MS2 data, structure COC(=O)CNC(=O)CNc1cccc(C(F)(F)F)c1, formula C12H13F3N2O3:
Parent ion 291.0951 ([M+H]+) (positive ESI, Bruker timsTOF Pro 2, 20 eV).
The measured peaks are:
291.0954; 21 C12H14F3N2O3+ | 174.0531; 1000 C8H7F3N+ | 90.0559; 272 C3H8NO2+
